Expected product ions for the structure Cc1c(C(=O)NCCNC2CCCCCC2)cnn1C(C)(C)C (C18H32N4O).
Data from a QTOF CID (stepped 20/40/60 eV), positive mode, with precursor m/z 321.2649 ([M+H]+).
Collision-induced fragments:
strong (>30%): 109.040 152.083 208.145 321.265
medium (5-30%): 165.103
weak (<5%): 265.203
Ion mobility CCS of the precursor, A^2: 189.5
